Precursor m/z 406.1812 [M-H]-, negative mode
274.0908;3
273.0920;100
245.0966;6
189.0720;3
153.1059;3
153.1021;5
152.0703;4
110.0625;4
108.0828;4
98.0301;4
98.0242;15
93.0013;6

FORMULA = C20H29N3O4S
SMILES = CCc1ccccc1N1CC(C(=O)NC2CCN(S(=O)(=O)CC)CC2)CC1=O
INSTRUMENT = Bruker timsTOF Pro 2
COLLISION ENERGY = 20/40/60 eV combined
CCS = 200.2
